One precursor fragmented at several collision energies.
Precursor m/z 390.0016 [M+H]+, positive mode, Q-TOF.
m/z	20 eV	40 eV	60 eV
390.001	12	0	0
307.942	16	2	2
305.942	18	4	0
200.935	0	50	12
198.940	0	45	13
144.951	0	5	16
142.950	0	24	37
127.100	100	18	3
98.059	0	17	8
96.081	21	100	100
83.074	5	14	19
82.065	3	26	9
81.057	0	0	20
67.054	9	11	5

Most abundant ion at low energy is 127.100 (C7H13NO+); at high energy it is 96.081 (C6H10N+).
1. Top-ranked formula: C14H16BrNO5S
2. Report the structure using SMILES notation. O=C(O)c1cc(Br)cc(S(=O)(=O)N2CCOC3(CCC3)C2)c1
